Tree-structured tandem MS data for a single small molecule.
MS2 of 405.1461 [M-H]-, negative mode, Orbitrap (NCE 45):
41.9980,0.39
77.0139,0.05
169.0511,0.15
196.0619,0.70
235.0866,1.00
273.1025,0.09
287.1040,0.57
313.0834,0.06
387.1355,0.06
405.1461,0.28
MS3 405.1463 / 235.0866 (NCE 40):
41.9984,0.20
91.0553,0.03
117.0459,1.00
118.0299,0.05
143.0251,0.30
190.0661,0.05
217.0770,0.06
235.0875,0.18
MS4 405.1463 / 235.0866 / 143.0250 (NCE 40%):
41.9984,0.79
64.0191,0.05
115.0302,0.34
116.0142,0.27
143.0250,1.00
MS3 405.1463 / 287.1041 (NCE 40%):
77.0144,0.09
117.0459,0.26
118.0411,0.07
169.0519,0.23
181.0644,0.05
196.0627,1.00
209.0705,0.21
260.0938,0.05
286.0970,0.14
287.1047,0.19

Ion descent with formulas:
C24H17N6O-, minus C8H6O gives C16H11N6-
What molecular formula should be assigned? C24H18N6O. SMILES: Cc1ccccc1C(=O)Nc1ccc(-c2ccc3nnc(-c4ccccn4)n3n2)cc1.
